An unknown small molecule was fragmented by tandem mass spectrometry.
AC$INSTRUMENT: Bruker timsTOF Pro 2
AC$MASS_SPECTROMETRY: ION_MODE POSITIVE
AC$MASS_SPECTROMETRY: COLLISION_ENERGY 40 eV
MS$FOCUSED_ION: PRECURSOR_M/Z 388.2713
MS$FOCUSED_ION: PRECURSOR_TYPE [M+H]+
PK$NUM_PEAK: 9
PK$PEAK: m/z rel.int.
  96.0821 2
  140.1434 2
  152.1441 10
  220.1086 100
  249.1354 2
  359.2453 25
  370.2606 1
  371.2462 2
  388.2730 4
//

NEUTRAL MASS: 387.2634
PRECURSOR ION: C21H34N5O2+
FRAGMENTS: 359.2453 C20H31N4O2+, 220.1086 C11H14N3O2+, 152.1441 C10H18N+
FORMULA: C21H33N5O2
RDBE: 8
GROUPS: amide; secondary amine; piperidine; pyrazole
SMILES: CC1(C)CNC1C1CCN(C(=O)c2cc3n(n2)CC2(CCNCC2)OC3)CC1
